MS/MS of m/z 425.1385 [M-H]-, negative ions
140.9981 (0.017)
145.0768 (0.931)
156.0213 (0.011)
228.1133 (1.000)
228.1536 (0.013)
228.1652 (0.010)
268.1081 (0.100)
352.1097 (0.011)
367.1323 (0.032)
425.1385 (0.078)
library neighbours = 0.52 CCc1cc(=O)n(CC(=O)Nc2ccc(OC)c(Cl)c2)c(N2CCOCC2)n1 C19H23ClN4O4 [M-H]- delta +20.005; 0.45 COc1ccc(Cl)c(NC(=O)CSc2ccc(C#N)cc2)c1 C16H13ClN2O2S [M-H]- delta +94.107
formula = C22H23ClN4O3
fragments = 367.1323 C20H20ClN4O-, 268.1081 C15H14N3O2-, 228.1133 C13H14N3O-
smiles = COc1ccc(NC(=O)Cn2c(Nc3cc(C)cc(C)c3)nc(C)cc2=O)cc1Cl
instrument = Orbitrap ID-X
collision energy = stepped or merged NCE 20/30/60
